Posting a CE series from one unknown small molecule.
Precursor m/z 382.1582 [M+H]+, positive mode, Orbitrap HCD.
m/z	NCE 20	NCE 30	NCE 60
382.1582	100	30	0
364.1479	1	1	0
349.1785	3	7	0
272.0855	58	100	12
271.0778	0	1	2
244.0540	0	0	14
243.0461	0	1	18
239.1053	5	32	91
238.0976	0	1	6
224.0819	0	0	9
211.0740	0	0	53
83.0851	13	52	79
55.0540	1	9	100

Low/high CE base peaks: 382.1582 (C21H24N3O2S+) / 55.0540 (C4H7+).
1. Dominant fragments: 272.0855 C14H14N3OS+, 244.0540 C12H10N3OS+, 83.0851 C6H11+, 55.0540 C4H7+
2. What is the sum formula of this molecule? C21H23N3O2S
3. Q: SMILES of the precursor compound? c1cnc2c(c1)C(=O)N(CC)c1ccc(NC(=O)C3CCCCC3)cc1S2
4. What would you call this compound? N-(6-ETHYL-5-OXO-5,6-DIHYDROPYRIDO[2,3-B][1,5]BENZOTHIAZEPIN-9-YL)CYCLOHEXANECARBOXAMIDE
